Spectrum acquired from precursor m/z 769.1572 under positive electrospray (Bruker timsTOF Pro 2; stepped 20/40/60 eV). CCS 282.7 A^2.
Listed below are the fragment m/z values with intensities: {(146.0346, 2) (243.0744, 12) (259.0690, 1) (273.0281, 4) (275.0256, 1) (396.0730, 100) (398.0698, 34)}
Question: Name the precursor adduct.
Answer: [2M+Na]+
Question: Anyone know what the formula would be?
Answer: C18H16ClN3O4
Question: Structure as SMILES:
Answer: COc1ccccc1OC(C)C(=O)Nc1nonc1-c1ccc(Cl)cc1
